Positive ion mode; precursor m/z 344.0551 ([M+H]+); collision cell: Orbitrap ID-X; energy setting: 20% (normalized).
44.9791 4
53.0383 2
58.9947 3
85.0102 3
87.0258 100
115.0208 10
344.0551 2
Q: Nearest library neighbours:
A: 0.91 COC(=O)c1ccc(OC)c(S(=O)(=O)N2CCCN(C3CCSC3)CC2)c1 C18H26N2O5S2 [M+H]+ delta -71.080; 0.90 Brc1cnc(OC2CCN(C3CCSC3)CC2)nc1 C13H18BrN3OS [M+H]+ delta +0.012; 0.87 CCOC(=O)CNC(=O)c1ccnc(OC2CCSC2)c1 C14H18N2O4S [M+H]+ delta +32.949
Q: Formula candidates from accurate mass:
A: C10H7F2N7O5 (+0.4 ppm), C10H15F2N3O4S2 (+1.8 ppm), C15H12F3NO3S (-3.4 ppm), C11H18ClNO7S (-4.2 ppm); 56 CHNOPSFCl formulas within 5 ppm
Q: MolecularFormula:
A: C15H12F3NO3S
Q: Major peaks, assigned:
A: 115.0208 C5H7OS+; 87.0258 C4H7S+; 85.0102 C4H5S+; 44.9791 CHS+
Q: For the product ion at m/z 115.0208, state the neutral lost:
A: C10H6F3NO2
Q: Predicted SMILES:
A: CSC1(C(=O)Nc2ccc3oc(C(F)(F)F)cc(=O)c3c2)CC1
